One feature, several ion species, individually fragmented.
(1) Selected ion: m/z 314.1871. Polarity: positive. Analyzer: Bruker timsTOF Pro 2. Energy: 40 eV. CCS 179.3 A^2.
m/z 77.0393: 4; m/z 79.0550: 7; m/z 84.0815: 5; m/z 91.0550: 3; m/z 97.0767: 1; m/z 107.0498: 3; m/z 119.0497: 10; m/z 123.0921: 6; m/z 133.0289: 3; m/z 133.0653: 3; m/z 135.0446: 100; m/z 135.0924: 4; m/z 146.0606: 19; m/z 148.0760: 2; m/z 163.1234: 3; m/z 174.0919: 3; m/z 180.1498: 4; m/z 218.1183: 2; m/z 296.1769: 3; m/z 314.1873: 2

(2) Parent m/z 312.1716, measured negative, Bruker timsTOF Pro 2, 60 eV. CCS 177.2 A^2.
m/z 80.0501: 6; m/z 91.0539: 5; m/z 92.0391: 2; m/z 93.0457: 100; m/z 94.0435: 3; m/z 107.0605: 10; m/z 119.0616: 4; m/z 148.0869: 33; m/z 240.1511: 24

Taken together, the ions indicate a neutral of 313.1798 from 314.1871 as [M+H]+, 313.1789 from 312.1716 as [M-H]-.
1. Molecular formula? C18H23N3O2
2. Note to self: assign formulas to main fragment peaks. from the [M+H]+ precursor, 146.0606 C9H8NO+, 135.0446 C8H7O2+, 123.0921 C7H11N2+, 119.0497 C8H7O+, 79.0550 C6H7+
3. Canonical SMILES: CCn1cc(C2CCN(Cc3ccccc3C(=O)O)CC2)cn1
